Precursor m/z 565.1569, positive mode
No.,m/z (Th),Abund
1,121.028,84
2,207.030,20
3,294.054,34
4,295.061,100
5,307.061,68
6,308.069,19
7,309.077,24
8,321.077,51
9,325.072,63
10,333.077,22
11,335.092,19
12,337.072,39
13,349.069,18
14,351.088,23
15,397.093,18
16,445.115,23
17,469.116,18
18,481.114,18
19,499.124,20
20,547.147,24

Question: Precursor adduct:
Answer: [M+H]+
Question: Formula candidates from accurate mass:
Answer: C29H27ClFN4O3P (+0.5 ppm), C19H32Cl2F2N6O5S (-0.7 ppm), C18H38Cl2F3N4O2PS2 (-1.2 ppm), C26H28O14 (+3.0 ppm), C19H35Cl2FN6O4S2 (-4.6 ppm); 375 CHNOPSFCl formulas within 5 ppm
Question: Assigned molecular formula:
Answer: C26H28O14
Question: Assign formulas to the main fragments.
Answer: 547.147 C26H27O13+, 337.072 C19H13O6+, 325.072 C18H13O6+, 321.077 C19H13O5+, 309.077 C18H13O5+, 307.061 C18H11O5+, 295.061 C17H11O5+, 294.054 C17H10O5+
Question: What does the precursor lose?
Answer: H2O (water) to 547.147
Question: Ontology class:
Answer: Flavonoid glycosides
Question: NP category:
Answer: Shikimates and Phenylpropanoids; Flavonoids
Question: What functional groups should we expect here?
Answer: phenol, alcohol, benzene ring
Question: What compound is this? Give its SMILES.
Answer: C1(CO)OC(c2c(O)c(C3OCC(O)C(O)C3O)c3oc(-c4ccc(O)cc4)cc(=O)c3c2O)C(O)C(O)C1O
Question: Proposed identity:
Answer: Schaftoside
Question: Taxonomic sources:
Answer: Passiflora incarnata, Vitex polygama, Vitex lucens, among others
Question: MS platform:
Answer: Orbitrap ID-X
Question: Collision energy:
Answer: stepped or merged NCE 15/20/60
